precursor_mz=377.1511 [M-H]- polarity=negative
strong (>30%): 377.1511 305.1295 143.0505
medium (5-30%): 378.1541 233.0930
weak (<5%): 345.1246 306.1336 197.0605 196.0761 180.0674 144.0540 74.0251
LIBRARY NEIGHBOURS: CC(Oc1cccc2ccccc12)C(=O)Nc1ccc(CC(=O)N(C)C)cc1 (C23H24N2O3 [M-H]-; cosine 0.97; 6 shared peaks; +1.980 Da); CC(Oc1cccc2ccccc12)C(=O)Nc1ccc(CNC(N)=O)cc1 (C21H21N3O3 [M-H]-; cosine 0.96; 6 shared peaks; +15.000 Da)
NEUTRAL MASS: 378.1580
CANDIDATE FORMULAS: C22H22N2O4 (+1.1 ppm), C21H25F2O2P (+6.2 ppm), C25H24ClF (+8.8 ppm); 103 CHNOPSFCl formulas within 10 ppm
FORMULA: C22H22N2O4
GROUPS: amide, methoxy, carbamate, benzene ring
SMILES: COC(=O)NCc1ccc(NC(=O)C(C)Oc2cccc3ccccc23)cc1
INSTRUMENT: Bruker timsTOF Pro 2
COLLISION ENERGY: 20 eV
CCS: 206.1
